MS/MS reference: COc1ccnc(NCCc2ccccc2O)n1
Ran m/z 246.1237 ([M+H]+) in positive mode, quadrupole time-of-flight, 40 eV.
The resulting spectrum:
abundant, above 30% of base peak | 77.039 [C6H5+], 91.055 [C7H7+], 93.071 [C7H9+], 103.055 [C8H7+], 121.065 [C8H9O+], 126.067 [C5H8N3O+]
less abundant, 5-30% | 94.041 [C4H4N3+], 102.047 [C8H6+], 109.040 [C5H5N2O+]
low abundance, below 5% | 70.030, 138.066 [C6H8N3O+]
Ion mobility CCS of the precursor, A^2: 152.1
